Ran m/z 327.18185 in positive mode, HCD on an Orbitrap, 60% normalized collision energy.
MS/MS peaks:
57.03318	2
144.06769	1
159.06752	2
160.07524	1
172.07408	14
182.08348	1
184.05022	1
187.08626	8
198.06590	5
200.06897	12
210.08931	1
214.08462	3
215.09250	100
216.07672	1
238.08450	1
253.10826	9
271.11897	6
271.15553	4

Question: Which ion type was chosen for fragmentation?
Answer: [M+H]+
Question: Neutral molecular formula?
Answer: C18H22N4O2
Question: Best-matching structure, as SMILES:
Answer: CCC(=O)Nc1nn(CC(C)C)c2nc3ccc(OC)cc3cc12
Question: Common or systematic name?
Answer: N-(1-isobutyl-6-methoxy-1H-pyrazolo[3,4-b]quinolin-3-yl)propanamide
